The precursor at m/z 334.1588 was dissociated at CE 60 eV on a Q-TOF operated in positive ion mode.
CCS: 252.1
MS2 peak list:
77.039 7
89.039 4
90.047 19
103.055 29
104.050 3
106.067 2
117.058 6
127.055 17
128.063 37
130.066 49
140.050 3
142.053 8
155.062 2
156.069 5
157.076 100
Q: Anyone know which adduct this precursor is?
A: [M+H]+
Q: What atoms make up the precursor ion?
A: C17H24N3O2S+
Q: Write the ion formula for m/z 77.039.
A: C6H5+
Q: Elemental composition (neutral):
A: C17H23N3O2S
Q: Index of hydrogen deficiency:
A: 8
Q: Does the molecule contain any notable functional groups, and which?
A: amide, benzene ring, pyrazole
Q: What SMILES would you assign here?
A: CC(C(=O)NC(C)(C)C)S(=O)Cc1ccc(-n2cccn2)cc1
